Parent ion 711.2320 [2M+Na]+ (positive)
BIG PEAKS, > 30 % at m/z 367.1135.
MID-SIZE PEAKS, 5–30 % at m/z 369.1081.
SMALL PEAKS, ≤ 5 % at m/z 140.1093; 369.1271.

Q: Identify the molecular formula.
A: C15H24N2O3S2
Q: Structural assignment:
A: Cc1nc(CS(C)(=O)=O)sc1CC(=O)N1CCCCCCC1
Q: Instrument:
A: Bruker timsTOF Pro 2
Q: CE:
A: 40 eV
Q: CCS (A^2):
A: 245.4
